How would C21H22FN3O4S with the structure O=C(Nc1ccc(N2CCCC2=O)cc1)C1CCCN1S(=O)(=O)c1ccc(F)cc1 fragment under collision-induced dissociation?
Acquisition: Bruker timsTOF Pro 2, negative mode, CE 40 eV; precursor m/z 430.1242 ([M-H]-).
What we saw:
strong (>30%): 158.9923 [C6H4FO2S-]
medium (5-30%): 95.0311 [C6H4F-] 175.0884 174.0034 [C6H5FNO2S-]
weak (<5%): 430.1253 [C21H21FN3O4S-]
Collision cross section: 200.8
